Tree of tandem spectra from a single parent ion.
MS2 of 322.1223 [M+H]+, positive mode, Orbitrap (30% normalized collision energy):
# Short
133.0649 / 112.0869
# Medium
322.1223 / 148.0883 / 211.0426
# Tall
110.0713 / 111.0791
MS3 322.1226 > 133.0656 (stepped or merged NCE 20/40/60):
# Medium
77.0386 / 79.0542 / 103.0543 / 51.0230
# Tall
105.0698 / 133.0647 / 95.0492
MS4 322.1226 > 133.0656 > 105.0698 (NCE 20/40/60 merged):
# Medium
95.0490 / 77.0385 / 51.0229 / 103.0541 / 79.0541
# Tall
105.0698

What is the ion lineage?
C15H20N3O3S+ -(C6H11N3O2S)-> C9H9O+ -(CO)-> C8H9+
- Molecular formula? C15H19N3O3S
- Inferred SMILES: CN(c1ccn(C)n1)S(=O)(=O)c1ccc2c(c1)CC(C)(C)O2
